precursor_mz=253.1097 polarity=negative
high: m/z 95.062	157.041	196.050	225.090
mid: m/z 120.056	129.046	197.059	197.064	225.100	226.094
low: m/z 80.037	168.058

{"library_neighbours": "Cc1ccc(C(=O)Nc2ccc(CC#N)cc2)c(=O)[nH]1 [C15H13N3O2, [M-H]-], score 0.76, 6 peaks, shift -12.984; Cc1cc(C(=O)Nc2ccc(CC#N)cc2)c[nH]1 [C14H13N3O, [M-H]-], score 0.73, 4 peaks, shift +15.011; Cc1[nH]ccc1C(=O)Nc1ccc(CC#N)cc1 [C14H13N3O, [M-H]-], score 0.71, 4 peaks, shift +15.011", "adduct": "[M-H]-", "candidate_formulas": "C14H14N4O (+0.8 ppm), C11H15FN4O2 (-3.6 ppm), C13H18O5 (+6.1 ppm); 15 CHNOPSFCl formulas within 10 ppm", "formula": "C14H14N4O", "fragments": "196.050 C11H6N3O-; 157.041 C9H5N2O-; 129.046 C8H5N2-; 120.056 C6H6N3-; 95.062 C5H7N2-", "smiles": "c1cc(CC#N)ccc1NC(=O)c1cc(CC)n[nH]1", "instrument": "Bruker timsTOF Pro 2", "collision_energy": "40 eV", "ccs": "165.1"}
